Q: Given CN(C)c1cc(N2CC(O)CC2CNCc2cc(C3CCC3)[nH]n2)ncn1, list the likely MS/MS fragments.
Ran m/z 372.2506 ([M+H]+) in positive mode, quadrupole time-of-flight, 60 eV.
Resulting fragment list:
221.141 100 / 203.130 41 / 163.099 28 / 151.099 11 / 177.115 10 / 95.061 8 / 123.080 5
